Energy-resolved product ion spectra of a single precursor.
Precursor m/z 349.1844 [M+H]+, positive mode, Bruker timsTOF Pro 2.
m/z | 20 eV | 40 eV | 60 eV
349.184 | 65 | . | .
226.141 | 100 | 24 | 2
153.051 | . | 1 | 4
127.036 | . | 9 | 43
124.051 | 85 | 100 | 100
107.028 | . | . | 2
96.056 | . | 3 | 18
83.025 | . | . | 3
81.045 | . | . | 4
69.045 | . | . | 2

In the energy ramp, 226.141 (C13H18F2N+) starts as the base peak and 124.051 (C5H6N3O+) ends as it.
fragments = 226.141 C13H18F2N+, 127.036 C7H5F2+, 124.051 C5H6N3O+, 96.056 C4H6N3+
formula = C18H22F2N4O
smiles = C(=O)(Nc1ccnn1C)N1CCC(CCc2ccc(F)cc2F)CC1
